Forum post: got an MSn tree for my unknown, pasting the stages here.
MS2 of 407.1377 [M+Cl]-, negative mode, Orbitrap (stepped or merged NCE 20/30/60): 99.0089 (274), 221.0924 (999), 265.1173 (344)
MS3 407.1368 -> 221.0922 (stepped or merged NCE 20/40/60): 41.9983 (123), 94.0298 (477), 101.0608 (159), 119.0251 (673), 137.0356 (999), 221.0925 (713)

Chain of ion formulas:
C20H24ClN2O5- -(C9H11ClO2)-> C11H13N2O3-
Provide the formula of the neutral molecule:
C20H24N2O5
Proposed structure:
C(=O)(O)c1cn(CCNC(=O)CC(C)C)c(C(O)c2ccccc2)cc1=O
